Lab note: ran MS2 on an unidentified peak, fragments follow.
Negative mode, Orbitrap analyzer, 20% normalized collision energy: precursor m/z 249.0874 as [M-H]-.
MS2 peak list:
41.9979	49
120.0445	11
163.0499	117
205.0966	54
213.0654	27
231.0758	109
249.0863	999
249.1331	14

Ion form [M-H]-; neutral M computed as 249.0874 + 1.0073 = 250.0947.
Considering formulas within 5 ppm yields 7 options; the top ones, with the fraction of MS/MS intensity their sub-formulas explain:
C7H15ClN6O2 +0.7 ppm, 13%
C10H16F2N2OS -1.9 ppm, 46%
C7H14F4N2O3 +2.5 ppm, 0%
C13H15FN2S +2.7 ppm, 0%
C12H14N2O4 -2.7 ppm, 93%
Peak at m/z 163.0499: consistent with C8H7N2O2- from C12H14N2O4, impossible for C10H16F2N2OS.
Most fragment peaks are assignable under C12H14N2O4, so it is kept (-2.7 ppm, RDBE 7).
Formulas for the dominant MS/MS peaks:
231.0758 C12H11N2O3-, loss of water (H2O)
205.0966 C11H13N2O2-, loss of carbon dioxide (CO2)
163.0499 C8H7N2O2-, loss of C4H6O2
41.9979 CNO-, loss of C11H13NO3; cyanate
The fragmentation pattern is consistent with NC(=O)c1cccc(C(=O)NCCCC(=O)O)c1, formula C12H14N2O4.
